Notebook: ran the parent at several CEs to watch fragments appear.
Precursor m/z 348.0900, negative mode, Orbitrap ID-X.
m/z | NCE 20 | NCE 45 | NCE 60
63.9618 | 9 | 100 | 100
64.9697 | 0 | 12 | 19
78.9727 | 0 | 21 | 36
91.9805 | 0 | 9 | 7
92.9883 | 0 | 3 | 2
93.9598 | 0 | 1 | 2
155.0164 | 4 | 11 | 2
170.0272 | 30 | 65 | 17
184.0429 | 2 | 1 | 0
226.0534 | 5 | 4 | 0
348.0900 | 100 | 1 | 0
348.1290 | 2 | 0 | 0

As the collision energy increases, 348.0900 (C17H18NO5S-) gives way to 63.9618 (O2S-) as the dominant ion.
Question: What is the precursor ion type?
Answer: [M-H]-
Question: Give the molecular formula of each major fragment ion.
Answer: 170.0272 C7H8NO2S-, 155.0164 C7H7O2S-, 78.9727 HNO2S-, 64.9697 HO2S-, 63.9618 O2S-
Question: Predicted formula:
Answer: C17H19NO5S
Question: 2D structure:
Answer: CC(O)(CNS(=O)(=O)Cc1ccccc1)c1ccc2c(c1)OCO2
